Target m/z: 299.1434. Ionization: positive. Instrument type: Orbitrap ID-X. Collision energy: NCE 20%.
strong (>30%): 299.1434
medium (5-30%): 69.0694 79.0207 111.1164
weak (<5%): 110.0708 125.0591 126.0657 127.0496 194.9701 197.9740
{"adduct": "[M+H]+", "neutral_mass": "298.1351", "candidate_formulas": "C22H18O (+1.2 ppm), C14H19F5O (+1.7 ppm), C19H19FO2 (-2.6 ppm), C14H22N2O3S (+3.4 ppm), C12H24F2N2S2 (+4.1 ppm); 15 CHNOPSFCl formulas within 5 ppm", "formula": "C14H22N2O3S", "smiles": "CC1CC(C)CC(c2nc(C3(S(C)(=O)=O)CC3)no2)C1"}
